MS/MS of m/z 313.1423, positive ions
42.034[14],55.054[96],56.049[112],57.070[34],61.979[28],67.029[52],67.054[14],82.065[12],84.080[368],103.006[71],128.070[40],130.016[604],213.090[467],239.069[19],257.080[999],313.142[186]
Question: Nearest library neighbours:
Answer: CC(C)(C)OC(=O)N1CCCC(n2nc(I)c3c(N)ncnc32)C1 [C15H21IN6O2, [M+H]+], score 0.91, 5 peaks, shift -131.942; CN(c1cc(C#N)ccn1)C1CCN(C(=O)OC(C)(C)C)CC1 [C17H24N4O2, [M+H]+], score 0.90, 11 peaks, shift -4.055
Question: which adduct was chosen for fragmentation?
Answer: [M+H]+
Question: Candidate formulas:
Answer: C14H29ClOS2 (+0.6 ppm), C14H21ClN4O2 (-0.9 ppm), C19H20O4 (-3.6 ppm), C10H22FN4O4P (-4.0 ppm), C15H16N6O2 (+5.0 ppm); 20 CHNOPSFCl formulas within 5 ppm
Question: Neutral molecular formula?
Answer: C14H21ClN4O2
Question: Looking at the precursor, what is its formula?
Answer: C14H22ClN4O2+
Question: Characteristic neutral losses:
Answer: C4H8 (butene) to 257.080; C5H8O2 (a Boc group, as isobutene + CO2) to 213.090
Question: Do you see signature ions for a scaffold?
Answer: 84.080 = tetrahydropyridinium (piperidine type); 57.070 = butyl cation
Question: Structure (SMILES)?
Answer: CC(C)(C)OC(=O)N1CCC(Nc2cc(Cl)ncn2)CC1
Question: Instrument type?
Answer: Orbitrap ID-X, MSn scans merged into one pseudo-MS2
Question: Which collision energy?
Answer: stepped or merged NCE 20/30/40/60
